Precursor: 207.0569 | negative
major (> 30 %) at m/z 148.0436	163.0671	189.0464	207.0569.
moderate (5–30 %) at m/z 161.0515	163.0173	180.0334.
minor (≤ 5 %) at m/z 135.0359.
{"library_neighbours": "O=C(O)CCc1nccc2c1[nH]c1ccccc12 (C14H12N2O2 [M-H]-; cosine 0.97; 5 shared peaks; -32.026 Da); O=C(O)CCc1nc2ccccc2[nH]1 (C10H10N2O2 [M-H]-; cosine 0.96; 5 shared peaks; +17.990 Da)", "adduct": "[M-H]-", "candidate_formulas": "C5H10ClFN6 (+1.1 ppm), C13H8N2O (+2.5 ppm), C10H9FN2O2 (-3.0 ppm)", "formula": "C10H9FN2O2", "fragments": "189.0464 C10H6FN2O-; 163.0671 C9H8FN2-; 148.0436 C8H5FN2-", "smiles": "c1(CCC(=O)O)nc2c(F)cccc2[nH]1", "instrument": "Orbitrap ID-X", "collision_energy": "stepped or merged NCE 20/30/60"}
